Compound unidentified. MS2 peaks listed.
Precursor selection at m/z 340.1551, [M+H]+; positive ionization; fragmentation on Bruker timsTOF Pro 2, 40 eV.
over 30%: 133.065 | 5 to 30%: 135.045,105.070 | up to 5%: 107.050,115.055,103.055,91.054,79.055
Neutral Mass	339.1471
Precursor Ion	C20H22NO4+
Fragments	135.045 C8H7O2+, 133.065 C9H9O+, 115.055 C9H7+, 107.050 C7H7O+, 105.070 C8H9+
Formula	C20H21NO4
Groups	carboxylic acid; amide; benzene ring
Smiles	CN(Cc1ccc(C(=O)O)cc1)C(=O)CC1OCCc2ccccc21
